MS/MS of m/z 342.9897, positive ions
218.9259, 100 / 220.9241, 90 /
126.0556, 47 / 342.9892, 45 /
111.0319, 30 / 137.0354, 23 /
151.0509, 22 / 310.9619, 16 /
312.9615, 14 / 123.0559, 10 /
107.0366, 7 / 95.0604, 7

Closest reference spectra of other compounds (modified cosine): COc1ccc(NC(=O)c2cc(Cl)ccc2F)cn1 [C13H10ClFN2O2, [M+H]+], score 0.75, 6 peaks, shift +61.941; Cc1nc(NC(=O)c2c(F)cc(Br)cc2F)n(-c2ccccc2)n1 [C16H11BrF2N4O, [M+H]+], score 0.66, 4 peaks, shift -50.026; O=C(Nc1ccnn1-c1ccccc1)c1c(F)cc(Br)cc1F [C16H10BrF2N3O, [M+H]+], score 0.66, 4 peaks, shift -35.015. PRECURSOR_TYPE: [M+H]+. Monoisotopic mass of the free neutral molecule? 341.9815. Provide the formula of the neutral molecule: C13H9BrF2N2O2. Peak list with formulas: 310.9619 C12H6BrF2N2O+, 218.9259 C7H2BrF2O+, 151.0509 C7H7N2O2+, 137.0354 C6H5N2O2+, 107.0366 C6H5NO+. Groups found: amide, methoxy, benzene ring, pyridine, aryl fluoride, aryl bromide. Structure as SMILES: COc1ccncc1NC(=O)c1c(F)cc(Br)cc1F. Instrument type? Bruker timsTOF Pro 2. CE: 40 eV. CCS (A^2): 167.2.
